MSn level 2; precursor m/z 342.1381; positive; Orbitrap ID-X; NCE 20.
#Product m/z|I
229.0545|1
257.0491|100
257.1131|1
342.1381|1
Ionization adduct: [M+H]+
State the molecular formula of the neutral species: C17H19N5OS
Losses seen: C5H11N (piperidine) to 257.0491
Can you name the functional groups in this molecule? amide, thioether, benzene ring, indole, piperidine
Any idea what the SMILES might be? Cn1c2ccccc2c2nnc(SCC(=O)N3CCCCC3)nc21
Any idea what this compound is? 5-methyl-3-{[2-oxo-2-(1-piperidinyl)ethyl]sulfanyl}-5H-[1,2,4]triazino[5,6-b]indole
